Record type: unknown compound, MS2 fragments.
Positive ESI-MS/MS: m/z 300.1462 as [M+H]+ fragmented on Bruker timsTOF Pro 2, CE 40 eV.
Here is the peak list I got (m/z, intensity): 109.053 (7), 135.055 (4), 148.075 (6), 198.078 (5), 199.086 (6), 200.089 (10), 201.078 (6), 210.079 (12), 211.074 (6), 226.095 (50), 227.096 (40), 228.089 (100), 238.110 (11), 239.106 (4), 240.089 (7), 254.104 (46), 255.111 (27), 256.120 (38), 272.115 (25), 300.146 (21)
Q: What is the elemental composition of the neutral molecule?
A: C15H17N5O2
Q: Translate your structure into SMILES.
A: CCn1cnc2c(Nc3ccc(OCCO)cc3)ncnc21
Q: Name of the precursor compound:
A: 2-{4-[(9-ethyl-9H-purin-6-yl)amino]phenoxy}ethan-1-ol
